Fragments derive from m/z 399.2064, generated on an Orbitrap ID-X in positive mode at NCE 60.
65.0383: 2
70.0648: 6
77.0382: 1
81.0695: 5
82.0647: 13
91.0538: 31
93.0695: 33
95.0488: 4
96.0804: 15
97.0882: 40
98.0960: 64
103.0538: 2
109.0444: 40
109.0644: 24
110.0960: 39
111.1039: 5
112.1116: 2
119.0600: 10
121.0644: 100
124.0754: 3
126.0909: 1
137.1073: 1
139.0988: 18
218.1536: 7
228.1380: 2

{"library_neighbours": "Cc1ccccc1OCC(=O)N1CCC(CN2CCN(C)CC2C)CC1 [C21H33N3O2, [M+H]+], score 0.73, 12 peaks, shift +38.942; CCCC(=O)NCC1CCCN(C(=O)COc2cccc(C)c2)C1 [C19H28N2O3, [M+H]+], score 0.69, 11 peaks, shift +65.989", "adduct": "[M+H]+", "formula": "C23H27FN2O3", "fragments": "121.0644 C8H9O+, 98.0960 C6H12N+, 97.0882 C6H11N+", "smiles": "Cc1cccc(OCC(=O)N2CCCC(C)(C(=O)NCc3cccc(F)c3)C2)c1", "name": "N-[(3-FLUOROPHENYL)METHYL]-3-METHYL-1-[2-(3-METHYLPHENOXY)ACETYL]PIPERIDINE-3-CARBOXAMIDE"}
